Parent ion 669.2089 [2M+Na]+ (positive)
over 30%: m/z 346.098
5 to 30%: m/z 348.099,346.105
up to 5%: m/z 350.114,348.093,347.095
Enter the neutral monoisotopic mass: 323.1092. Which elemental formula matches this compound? C18H17N3OS. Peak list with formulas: 346.098 C18H17N3NaOS+. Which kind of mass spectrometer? Bruker timsTOF Pro 2. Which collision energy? 20 eV. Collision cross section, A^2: 250.7.
